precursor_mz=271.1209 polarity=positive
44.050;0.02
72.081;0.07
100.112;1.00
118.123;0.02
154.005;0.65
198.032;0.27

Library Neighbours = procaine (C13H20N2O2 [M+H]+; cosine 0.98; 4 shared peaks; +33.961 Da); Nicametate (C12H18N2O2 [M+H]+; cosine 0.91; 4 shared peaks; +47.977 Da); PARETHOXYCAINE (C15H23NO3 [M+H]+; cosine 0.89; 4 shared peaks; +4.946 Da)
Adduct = [M+H]+
Formula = C13H19ClN2O2
Fragments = 198.032 C9H9ClNO2+, 154.005 C7H5ClNO+, 100.112 C6H14N+, 72.081 C4H10N+
Neutral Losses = C4H11N (diethylamine) to 198.032
Class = Benzene and substituted derivatives / Benzoic acids and derivatives
Smiles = CCN(CC)CCOC(=O)c1ccc(N)cc1Cl
Name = Chloroprocaine
Instrument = Orbitrap ID-X
Collision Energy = NCE 30%
